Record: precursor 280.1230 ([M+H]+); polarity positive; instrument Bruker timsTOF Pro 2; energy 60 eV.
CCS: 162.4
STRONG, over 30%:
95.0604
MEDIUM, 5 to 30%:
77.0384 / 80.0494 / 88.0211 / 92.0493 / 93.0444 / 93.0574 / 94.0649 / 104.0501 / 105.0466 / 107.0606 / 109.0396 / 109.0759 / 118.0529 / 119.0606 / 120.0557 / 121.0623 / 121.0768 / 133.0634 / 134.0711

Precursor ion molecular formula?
C12H18N5OS+
For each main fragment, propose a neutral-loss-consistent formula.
121.0768 C7H9N2+, 120.0557 C6H6N3+, 119.0606 C7H7N2+, 118.0529 C7H6N2+, 107.0606 C6H7N2+, 95.0604 C5H7N2+, 92.0493 C6H6N+, 80.0494 C5H6N+
Identify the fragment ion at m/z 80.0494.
C5H6N+
Neutral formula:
C12H17N5OS
What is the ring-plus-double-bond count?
7
Predicted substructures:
pyrazole
Resolved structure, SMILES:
s1nc(CC)nc1NC1CCOC1c1cnn(C)c1
Putative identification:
rac-3-ethyl-N-[(2R,3S)-2-(1-methyl-1H-pyrazol-4-yl)oxolan-3-yl]-1,2,4-thiadiazol-5-amine
